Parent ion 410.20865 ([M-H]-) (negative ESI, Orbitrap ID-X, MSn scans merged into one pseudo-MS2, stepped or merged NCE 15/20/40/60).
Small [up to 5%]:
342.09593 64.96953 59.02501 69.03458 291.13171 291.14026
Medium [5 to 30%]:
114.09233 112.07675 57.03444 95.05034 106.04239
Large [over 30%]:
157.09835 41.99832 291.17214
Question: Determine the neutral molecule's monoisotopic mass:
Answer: 411.2158
Question: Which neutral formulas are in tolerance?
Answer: C23H29N3O4 (+0.3 ppm), C23H35ClFNS (-0.9 ppm), C17H35Cl2N5O2 (-2.1 ppm), C17H38N3O2PS2 (+3.9 ppm); 37 CHNOPSFCl formulas within 5 ppm
Question: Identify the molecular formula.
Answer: C23H29N3O4
Question: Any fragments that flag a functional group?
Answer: 41.99832 = cyanate
Question: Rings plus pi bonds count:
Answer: 11
Question: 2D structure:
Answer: C1CC(NC(=O)NCCc2ccc(OC)cc2)CC(OC(=O)Nc2ccccc2)C1
